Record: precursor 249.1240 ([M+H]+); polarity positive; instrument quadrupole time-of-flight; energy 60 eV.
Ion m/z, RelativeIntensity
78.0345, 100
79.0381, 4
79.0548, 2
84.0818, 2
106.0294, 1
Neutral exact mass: 248.1161
Elemental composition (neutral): C13H16N2O3
Interpreted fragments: 78.0345 C5H4N+
Peaks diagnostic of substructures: 84.0818 = tetrahydropyridinium (piperidine type)
Best-matching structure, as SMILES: O=C(O)CC1CCCCN1C(=O)c1ccccn1
Which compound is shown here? 2-[1-(pyridine-2-carbonyl)piperidin-2-yl]acetic acid
